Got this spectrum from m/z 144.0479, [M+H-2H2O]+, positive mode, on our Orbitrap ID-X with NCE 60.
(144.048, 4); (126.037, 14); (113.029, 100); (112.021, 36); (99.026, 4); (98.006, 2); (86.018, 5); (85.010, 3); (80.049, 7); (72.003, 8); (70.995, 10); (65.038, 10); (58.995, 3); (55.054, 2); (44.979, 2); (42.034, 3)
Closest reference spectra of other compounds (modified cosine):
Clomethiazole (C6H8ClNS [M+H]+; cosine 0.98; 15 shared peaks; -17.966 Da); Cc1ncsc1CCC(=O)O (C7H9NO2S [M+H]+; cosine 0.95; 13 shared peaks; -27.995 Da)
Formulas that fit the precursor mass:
C4H7F2N5O (-0.6 ppm), C6H13NO3S (+0.8 ppm), C6H11ClFN3 (-4.5 ppm)
Empirical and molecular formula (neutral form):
C6H13NO3S
Give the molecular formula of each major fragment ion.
126.037 C6H8NS+; 113.029 C5H7NS+; 112.021 C5H6NS+; 72.003 C3H4S+; 70.995 C3H3S+
Predicted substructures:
carboxylic acid; alcohol; primary amine; thioether
Resolved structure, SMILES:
OCCCSCC(N)C(=O)O
What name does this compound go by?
Fudosteine
